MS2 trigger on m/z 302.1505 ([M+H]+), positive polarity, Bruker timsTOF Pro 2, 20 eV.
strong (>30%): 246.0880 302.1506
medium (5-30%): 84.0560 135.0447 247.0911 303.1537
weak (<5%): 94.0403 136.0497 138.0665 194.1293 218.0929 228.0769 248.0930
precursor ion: C16H20N3O3+
fragments: 246.0880 C12H12N3O3+; 228.0769 C12H10N3O2+; 138.0665 C6H8N3O+; 135.0447 C8H7O2+; 84.0560 C3H6N3+
neutral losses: C4H8 (butene) to 246.0880
formula: C16H19N3O3
rdbe: 9
name: N-[1-(2-methylpropyl)-1H-pyrazol-5-yl]-2,3-dihydro-1,4-benzodioxine-2-carboxamide
smiles: CC(C)Cn1nccc1NC(=O)C1COc2ccccc2O1
